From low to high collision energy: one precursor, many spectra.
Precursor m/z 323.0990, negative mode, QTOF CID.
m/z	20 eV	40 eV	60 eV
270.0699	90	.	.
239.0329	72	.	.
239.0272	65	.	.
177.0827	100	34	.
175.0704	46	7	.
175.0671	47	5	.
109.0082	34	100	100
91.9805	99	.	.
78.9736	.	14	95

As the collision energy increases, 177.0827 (C10H10FN2-) gives way to 109.0082 (C9H-) as the dominant ion.
Adduct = [M-H]-
Fragments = 177.0827 C10H10FN2-; 109.0082 C9H-; 91.9805 CH2NO2S-; 78.9736 HNO2S-
Formula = C14H17FN4O2S
Smiles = CN(CCC#N)S(=O)(=O)NCCc1c[nH]c2cc(F)ccc12
